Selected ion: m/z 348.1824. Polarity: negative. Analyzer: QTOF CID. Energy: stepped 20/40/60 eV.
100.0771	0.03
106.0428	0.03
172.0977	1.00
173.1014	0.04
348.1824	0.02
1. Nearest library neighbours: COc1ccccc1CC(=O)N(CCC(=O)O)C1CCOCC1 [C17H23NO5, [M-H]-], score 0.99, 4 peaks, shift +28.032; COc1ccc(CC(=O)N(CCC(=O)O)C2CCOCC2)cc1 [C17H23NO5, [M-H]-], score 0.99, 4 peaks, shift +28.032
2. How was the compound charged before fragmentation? [M-H]-
3. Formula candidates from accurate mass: C19H27NO5 (+2.2 ppm), C17H29F2NO2S (+2.8 ppm), C14H25F2N5O3 (-8.2 ppm); 30 CHNOPSFCl formulas within 10 ppm
4. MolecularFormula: C19H27NO5
5. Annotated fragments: 172.0977 C8H14NO3-
6. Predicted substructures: carboxylic acid; amide; benzene ring
7. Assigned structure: CC(C)Oc1ccccc1CC(=O)N(CCC(=O)O)C1CCOCC1
8. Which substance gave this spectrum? 3-[N-(oxan-4-yl)-2-[2-(propan-2-yloxy)phenyl]acetamido]propanoic acid
